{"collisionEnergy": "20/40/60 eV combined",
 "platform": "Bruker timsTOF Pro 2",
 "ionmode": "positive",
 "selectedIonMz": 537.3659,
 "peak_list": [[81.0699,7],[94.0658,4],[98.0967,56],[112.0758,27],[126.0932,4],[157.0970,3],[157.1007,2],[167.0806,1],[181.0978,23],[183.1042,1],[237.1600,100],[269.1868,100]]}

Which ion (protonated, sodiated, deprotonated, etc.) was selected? [2M+H]+. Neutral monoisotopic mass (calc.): 268.1787. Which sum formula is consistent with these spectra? C14H24N2O3. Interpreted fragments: 269.1868 C14H25N2O3+; 237.1600 C13H21N2O2+; 98.0967 C6H12N+. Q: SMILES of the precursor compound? COC(C1CC1)C(C)NC(=O)C1CCCCC(=O)N1.
